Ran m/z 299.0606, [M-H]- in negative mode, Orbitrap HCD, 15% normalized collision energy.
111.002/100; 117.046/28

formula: C14H12N4O2S
precursor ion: C14H11N4O2S-
groups: nitrile; carbamate; thioether; benzene ring; pyrimidine
smiles: N#Cc1cccc(NC(=O)OCCSc2ncccn2)c1
name: 2-(2-pyrimidinylsulfanyl)ethyl 3-cyanophenylcarbamate
